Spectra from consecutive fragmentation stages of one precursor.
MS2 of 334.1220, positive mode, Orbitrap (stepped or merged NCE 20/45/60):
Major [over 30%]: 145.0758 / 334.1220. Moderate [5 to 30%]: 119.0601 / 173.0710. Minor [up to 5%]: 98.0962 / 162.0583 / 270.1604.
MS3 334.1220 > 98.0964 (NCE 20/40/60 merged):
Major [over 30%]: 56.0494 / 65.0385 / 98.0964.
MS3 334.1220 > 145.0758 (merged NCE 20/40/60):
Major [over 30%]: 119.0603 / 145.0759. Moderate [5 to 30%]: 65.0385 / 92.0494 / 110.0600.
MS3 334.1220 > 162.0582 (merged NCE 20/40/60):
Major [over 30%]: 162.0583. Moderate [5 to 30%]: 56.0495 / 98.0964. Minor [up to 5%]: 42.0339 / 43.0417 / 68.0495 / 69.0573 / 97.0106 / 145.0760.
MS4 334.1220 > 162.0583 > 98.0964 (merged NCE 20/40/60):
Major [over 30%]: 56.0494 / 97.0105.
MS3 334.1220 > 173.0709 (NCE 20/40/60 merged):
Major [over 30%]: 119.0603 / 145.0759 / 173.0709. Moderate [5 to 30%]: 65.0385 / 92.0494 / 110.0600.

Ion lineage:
C16H20N3O3S+ -(C10H8N2O3S)-> C6H12N+
C16H20N3O3S+ -(C7H11NO3S)-> C9H9N2+
C16H20N3O3S+ -(C10H8N2O)-> C6H12NO2S+ -(O2S)-> C6H12N+
C16H20N3O3S+ -(C6H11NO2S)-> C10H9N2O+
- Which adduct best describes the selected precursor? [M+H]+
- Write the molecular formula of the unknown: C16H19N3O3S
- Give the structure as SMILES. Cc1cccn2cc(CC(=O)N3CC4CS(=O)(=O)CC4C3)nc12
